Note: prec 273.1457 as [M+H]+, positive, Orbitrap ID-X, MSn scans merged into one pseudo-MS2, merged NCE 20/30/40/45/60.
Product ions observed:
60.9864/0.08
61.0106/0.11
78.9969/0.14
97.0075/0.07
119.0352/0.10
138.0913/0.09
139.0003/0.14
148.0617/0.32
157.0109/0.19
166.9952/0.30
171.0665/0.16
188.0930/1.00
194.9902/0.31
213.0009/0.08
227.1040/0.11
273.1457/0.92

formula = C13H16N6O
groups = lactam, pyrrolidine, imidazole, pyrimidine
smiles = O=C1CCCN1C1CCN(c2ncnc3nc[nH]c23)C1
